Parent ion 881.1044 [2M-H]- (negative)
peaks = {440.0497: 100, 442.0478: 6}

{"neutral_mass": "441.0565", "formula": "C19H15N5O4S2", "instrument": "Bruker timsTOF Pro 2", "collision_energy": "20 eV", "ccs": "273.3"}
